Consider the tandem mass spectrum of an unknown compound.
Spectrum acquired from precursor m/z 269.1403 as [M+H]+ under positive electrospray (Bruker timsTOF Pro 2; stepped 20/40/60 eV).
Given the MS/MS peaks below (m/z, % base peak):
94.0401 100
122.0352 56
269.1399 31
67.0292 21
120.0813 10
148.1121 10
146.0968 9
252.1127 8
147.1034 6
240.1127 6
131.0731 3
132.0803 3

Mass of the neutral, [M+H]+ basis: 269.1403 - 1.0073 = 268.1330 Da
17 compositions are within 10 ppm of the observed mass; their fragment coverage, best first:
C12H17FN4O2 -2.0 ppm, 100%
C15H16N4O +2.3 ppm, 100%
C13H21N2O2P -3.9 ppm, 100%
C8H13FN10 +8.0 ppm, 76%
Candidate C15H16N4O preferred (+2.3 ppm, RDBE 10); candidates such as C12H17FN4O2 achieve the same coverage only with more heteroatom kinds.
My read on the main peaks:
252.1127 C15H14N3O+, loss of ammonia (H3N)
148.1121 C10H14N+, loss of C5H3N3O
147.1034 C10H13N+, loss of C5H4N3O
146.0968 C10H12N+, loss of C5H5N3O
122.0352 C5H4N3O+, loss of C10H13N
120.0813 C8H10N+, loss of C7H7N3O
94.0401 C4H4N3+, loss of C11H13NO
Substructure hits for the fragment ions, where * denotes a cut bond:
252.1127 *c1nccnc1C(=O)N1CCCc2ccc(C)cc21
148.1121 *N1CCCc2ccc(C)cc21
147.1034 *N1CCCc2ccc(C)cc21
146.0968 *N1CCCc2ccc(C)cc21
The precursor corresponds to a C15H16N4O species with structure Cc1ccc2c(c1)N(C(=O)c1nccnc1N)CCC2.
